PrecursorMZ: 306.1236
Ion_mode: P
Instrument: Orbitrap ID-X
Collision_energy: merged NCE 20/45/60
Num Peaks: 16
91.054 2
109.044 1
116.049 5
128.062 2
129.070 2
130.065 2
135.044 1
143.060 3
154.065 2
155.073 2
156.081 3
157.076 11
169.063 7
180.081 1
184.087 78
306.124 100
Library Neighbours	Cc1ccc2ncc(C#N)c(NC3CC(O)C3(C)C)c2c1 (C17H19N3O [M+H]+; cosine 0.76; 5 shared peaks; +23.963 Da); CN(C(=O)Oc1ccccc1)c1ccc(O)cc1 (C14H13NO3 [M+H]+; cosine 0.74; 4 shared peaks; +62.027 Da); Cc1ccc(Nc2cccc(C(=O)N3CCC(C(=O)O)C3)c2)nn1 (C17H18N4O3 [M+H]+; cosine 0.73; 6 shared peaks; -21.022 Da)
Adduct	[M+H]+
Formula	C18H15N3O2
Fragments	184.087 C11H10N3+, 169.063 C10H7N3+, 157.076 C10H9N2+, 143.060 C9H7N2+, 116.049 C8H6N+
Smiles	Cc1cc2n(n1)C(c1ccc3c(c1)OCO3)Nc1ccccc1-2
Name	5-Benzo[1,3]dioxol-5-yl-2-methyl-5,6-dihydro-pyrazolo[1,5-c]quinazoline
